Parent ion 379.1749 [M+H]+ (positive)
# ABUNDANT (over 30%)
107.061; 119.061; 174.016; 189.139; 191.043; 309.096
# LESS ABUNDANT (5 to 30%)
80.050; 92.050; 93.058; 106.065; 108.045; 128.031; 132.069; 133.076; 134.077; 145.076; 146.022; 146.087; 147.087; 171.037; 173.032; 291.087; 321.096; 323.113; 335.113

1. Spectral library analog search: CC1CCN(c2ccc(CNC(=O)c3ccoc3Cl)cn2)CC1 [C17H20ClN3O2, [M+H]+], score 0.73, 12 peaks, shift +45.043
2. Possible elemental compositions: C16H31ClN4S2 (-0.6 ppm), C19H21F3N4O (+2.3 ppm), C21H30O2S2 (-2.9 ppm), C15H29F3O5S (-3.1 ppm); 88 CHNOPSFCl formulas within 10 ppm
3. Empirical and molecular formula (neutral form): C19H21F3N4O
4. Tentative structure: O=C(NCc1ccc(N2CCCCCC2)nc1)c1ccc(C(F)(F)F)nc1
5. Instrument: Bruker timsTOF Pro 2
6. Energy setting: 60 eV
7. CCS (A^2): 198.3
